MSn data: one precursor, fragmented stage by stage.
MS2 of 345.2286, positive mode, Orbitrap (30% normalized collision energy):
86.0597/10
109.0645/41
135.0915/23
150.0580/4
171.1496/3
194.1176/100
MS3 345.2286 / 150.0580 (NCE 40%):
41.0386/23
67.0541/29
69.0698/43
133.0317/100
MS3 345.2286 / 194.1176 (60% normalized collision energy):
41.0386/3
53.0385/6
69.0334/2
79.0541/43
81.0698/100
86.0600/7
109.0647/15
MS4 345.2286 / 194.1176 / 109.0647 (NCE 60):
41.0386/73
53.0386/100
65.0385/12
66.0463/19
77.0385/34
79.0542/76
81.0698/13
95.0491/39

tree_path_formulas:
C19H29N4O2+, minus C8H13N3 gives C11H16NO2+, minus C4H7NO gives C7H9O+
ADDUCT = [M+H]+
FORMULA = C19H28N4O2
SMILES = c1(CNC(=O)C2CCCCC2N2CCCC2=O)cc(C2CC2)nn1C
